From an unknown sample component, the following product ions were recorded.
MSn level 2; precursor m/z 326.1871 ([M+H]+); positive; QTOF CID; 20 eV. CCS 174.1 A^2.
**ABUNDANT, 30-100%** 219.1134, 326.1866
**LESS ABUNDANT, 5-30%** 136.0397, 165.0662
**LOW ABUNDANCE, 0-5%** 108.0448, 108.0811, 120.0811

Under [M+H]+, neutral M equals 326.1871 - 1.0073 = 325.1798 Da.
Filtering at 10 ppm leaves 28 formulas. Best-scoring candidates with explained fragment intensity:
C16H24FN3O3 -1.1 ppm, 100%
C19H23N3O2 +2.4 ppm, 100%
C16H27N3O2S -7.9 ppm, 100%
Tied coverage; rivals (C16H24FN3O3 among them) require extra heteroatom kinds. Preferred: C19H23N3O2, +2.4 ppm, RDBE 10.
Consistent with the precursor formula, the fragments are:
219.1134 C12H15N2O2+, loss of C7H9N
165.0662 C8H9N2O2+, loss of C11H15N
136.0397 C7H6NO2+, loss of C12H18N2
120.0811 C8H10N+, loss of C11H14N2O2
Record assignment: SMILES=Cc1cc(O)nc(C(=O)N2CCC(N(C)c3ccccc3)CC2)c1; formula=C19H23N3O2
